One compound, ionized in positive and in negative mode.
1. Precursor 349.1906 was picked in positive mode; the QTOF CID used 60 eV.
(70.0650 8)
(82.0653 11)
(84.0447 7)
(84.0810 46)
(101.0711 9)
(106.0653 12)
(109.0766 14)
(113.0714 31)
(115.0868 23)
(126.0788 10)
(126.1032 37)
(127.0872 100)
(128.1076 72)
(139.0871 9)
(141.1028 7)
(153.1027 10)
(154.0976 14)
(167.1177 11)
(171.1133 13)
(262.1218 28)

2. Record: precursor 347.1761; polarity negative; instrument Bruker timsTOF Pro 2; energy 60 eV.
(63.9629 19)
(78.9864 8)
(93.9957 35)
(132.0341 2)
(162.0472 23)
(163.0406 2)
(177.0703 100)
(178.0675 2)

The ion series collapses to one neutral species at 348.1833 from 349.1906 as [M+H]+; 348.1834 from 347.1761 as [M-H]-.
Formula: C14H28N4O4S
Fragments: from the [M-H]- precursor, 177.0703 C6H13N2O2S-, 162.0472 C5H10N2O2S-, 93.9957 CH4NO2S-, 78.9864 CH3O2S-, 63.9629 O2S-
Name: 3-methanesulfonamido-N-[1-(morpholin-4-yl)propan-2-yl]piperidine-1-carboxamide
Smiles: CC(CN1CCOCC1)NC(=O)N1CCCC(NS(C)(=O)=O)C1
